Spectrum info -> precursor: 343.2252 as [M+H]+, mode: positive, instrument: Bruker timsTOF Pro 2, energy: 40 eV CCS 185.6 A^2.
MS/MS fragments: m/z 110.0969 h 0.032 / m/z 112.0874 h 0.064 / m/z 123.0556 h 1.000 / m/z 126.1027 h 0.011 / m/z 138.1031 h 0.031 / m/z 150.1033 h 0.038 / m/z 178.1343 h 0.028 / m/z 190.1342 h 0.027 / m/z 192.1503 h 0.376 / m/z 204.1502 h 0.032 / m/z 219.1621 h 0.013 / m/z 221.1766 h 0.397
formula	C18H26N6O
smiles	Cc1[nH]nc(C(=O)N2CC(c3nc(C(C)C)n[nH]3)C(C3CC3)C2)c1C
